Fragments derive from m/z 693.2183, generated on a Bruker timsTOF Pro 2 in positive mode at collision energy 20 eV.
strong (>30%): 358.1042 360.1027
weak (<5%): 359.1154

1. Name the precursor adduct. [2M+Na]+
2. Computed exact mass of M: 335.1149
3. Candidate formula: C15H18ClN5O2
4. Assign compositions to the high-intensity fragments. 358.1042 C15H18ClN5NaO2+
